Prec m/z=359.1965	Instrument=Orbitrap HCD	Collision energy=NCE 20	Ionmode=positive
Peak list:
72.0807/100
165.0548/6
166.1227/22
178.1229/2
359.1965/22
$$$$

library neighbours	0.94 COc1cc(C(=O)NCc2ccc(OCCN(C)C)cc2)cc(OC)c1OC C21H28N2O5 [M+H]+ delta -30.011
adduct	[M+H]+
formula	C20H26N2O4
name	Itopride
smiles	COc1ccc(C(=O)NCc2ccc(OCCN(C)C)cc2)cc1OC
